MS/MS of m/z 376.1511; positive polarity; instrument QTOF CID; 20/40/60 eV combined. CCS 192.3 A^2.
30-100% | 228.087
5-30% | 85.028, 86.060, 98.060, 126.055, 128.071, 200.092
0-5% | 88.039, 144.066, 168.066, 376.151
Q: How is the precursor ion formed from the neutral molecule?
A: [M+H]+
Q: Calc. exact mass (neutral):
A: 375.1430
Q: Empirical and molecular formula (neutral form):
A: C18H21N3O6
Q: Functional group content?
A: carboxylic acid; amide; methoxy; benzene ring; morpholine
Q: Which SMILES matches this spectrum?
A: O=C(CCc1nc(-c2ccc(OC)cc2)no1)N1CCOC(CC(=O)O)C1
